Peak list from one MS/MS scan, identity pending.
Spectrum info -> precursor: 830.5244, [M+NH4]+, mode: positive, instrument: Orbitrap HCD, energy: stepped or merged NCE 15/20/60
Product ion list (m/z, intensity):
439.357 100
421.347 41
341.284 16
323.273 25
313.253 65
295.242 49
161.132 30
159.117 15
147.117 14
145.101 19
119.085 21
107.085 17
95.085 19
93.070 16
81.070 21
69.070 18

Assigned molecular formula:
C43H72O14
Present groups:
alcohol, methoxy, glycoside, steroid-type tetracycle
Canonical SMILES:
COC1C=C2C(CCC(OC3OC(CO)C(O)C(O)C3O)C2(C)C)C2(C)CCC3(C)C(C(C)C(O)C(C=C(C)C)OC4OC(CO)C(O)C(O)C4O)CCC3(C)C12
Assigned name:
Karaviloside V
source_family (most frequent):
Cucurbitaceae
